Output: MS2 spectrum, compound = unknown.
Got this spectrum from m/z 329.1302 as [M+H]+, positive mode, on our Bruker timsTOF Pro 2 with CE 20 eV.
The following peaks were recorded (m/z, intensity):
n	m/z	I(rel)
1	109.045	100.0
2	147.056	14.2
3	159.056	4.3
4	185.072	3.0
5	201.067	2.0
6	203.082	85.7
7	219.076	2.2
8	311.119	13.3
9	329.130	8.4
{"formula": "C18H17FN2O3", "smiles": "O=c1c2ccccc2cnn1CC(O)COCc1ccccc1F"}
